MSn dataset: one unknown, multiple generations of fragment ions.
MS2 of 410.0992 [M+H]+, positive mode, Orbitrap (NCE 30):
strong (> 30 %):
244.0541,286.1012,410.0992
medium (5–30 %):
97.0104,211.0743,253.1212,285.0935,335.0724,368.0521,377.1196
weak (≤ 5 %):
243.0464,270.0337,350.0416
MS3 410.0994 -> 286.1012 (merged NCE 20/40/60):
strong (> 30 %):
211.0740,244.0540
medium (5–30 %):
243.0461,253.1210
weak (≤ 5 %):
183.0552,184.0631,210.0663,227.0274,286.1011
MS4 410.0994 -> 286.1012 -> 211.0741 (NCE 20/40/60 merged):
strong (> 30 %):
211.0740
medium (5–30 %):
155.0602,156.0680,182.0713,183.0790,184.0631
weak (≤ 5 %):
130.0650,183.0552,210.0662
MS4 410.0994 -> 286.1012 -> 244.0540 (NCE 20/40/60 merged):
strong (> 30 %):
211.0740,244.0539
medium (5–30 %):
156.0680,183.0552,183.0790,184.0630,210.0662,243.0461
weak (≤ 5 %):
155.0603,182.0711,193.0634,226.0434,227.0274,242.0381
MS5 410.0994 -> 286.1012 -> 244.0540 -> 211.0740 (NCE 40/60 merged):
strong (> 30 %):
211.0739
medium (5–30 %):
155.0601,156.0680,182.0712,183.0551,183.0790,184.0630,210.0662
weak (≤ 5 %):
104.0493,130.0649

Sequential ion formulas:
C21H20N3O2S2+ -(C6H4OS)-> C15H16N3OS+ -(C3H6)-> C12H10N3OS+ -(HS)-> C12H9N3O+
Neutral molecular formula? C21H19N3O2S2
Compound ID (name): N-(6-isopropyl-5-oxo-5,6-dihydropyrido[2,3-b][1,5]benzothiazepin-9-yl)-2-(3-thienyl)acetamide
Identify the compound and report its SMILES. CC(C)N1C(=O)c2cccnc2Sc2cc(NC(=O)Cc3ccsc3)ccc21
